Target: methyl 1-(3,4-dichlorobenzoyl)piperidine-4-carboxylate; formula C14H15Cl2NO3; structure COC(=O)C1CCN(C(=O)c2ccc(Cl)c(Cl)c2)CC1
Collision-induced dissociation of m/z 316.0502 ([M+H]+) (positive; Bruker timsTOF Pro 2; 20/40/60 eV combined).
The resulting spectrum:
{316.0509, 27} = C14H16Cl2NO3+
{284.0247, 3} = C13H12Cl2NO2+
{256.0293, 5} = C12H12Cl2NO+
{172.9570, 100} = C7H3Cl2O+
{144.9612, 56} = C6H3Cl2+
{108.9843, 18} = C6H2Cl+
Collision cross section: 170.9
